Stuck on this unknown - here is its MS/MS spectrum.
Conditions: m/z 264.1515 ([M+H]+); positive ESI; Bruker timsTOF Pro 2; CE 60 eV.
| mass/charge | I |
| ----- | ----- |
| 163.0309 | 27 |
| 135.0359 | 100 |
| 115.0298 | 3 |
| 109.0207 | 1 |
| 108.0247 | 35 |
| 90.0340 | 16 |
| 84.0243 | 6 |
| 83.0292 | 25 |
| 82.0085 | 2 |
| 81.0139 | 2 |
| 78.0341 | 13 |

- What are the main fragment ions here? 163.0309 C8H4FN2O+; 135.0359 C7H4FN2+
- Lost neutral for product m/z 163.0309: C6H15N
- Candidate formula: C14H18FN3O
- Moieties: amide; pyridine; imidazole; aryl fluoride
- Putative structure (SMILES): CC(NC(=O)c1nc2ccccn2c1F)C(C)(C)C
